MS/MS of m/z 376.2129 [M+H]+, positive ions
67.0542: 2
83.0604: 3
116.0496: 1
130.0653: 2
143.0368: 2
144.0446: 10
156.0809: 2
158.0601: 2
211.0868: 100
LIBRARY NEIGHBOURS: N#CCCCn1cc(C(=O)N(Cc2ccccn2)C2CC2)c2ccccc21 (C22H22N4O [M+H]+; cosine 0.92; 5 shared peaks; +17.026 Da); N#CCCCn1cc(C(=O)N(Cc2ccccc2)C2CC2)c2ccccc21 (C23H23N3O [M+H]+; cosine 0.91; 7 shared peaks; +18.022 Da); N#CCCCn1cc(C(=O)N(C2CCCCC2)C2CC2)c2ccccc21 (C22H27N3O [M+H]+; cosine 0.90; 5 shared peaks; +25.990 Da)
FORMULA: C22H25N5O
FRAGMENTS: 211.0868 C13H11N2O+, 144.0446 C9H6NO+
DIAGNOSTIC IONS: 130.0653 = indolylmethyl (quinolinium)
SMILES: Cc1cncn1C1CCN(C(=O)c2cn(CCCC#N)c3ccccc23)CC1
INSTRUMENT: Orbitrap ID-X
COLLISION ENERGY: NCE 60%
